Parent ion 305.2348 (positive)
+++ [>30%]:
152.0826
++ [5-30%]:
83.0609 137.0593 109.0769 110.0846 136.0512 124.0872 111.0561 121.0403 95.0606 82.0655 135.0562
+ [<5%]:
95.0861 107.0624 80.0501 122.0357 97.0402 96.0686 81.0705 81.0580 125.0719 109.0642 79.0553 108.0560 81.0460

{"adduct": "[M+H]+", "candidate_formulas": "C16H33ClN2O (-2.0 ppm), C17H28N4O (+4.0 ppm), C17H36S2 (+5.5 ppm), C16H32O5 (+8.4 ppm), C10H25FN10 (+9.1 ppm); 8 CHNOPSFCl formulas within 10 ppm", "formula": "C17H28N4O", "precursor_ion": "C17H29N4O+", "fragments": "152.0826 C7H10N3O+; 137.0593 C6H7N3O+; 136.0512 C6H6N3O+; 124.0872 C6H10N3+; 111.0561 C5H7N2O+; 110.0846 C6H10N2+; 109.0769 C6H9N2+; 83.0609 C4H7N2+", "groups": "urea; pyrrolidine; pyrazole", "smiles": "Cc1nn(C)c(C)c1NC(=O)N1CCCC1C1CCCCC1", "instrument": "Bruker timsTOF Pro 2", "collision_energy": "60 eV"}
